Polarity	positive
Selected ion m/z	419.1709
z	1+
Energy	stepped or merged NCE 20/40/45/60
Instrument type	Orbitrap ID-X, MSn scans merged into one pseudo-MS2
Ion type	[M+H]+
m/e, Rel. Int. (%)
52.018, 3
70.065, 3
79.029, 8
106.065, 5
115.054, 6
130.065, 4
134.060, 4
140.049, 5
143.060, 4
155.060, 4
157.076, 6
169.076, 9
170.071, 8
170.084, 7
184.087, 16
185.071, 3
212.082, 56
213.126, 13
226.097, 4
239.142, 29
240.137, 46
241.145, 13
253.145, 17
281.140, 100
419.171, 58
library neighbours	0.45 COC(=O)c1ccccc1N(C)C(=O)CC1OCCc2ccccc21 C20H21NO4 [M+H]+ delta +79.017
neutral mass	418.1641
formula	C23H22N4O4
smiles	c1(N2CCCC2)ccc(-c2ccc(NC(=O)COc3ccc4c(c3)OCO4)cc2)nn1
